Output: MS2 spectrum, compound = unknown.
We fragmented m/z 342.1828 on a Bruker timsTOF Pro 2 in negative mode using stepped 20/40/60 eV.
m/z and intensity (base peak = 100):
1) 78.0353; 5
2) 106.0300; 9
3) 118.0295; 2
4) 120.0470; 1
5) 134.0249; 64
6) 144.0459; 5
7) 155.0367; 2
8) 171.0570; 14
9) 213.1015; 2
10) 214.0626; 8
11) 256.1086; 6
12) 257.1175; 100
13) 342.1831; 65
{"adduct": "[M-H]-", "neutral_mass": "343.1896", "formula": "C19H25N3O3", "rdbe": "9", "groups": "amide, benzene ring, pyrazole", "smiles": "c1(OCC2CCOC2)ccc(NC(=O)c2cc(C(C)C)nn2C)cc1"}
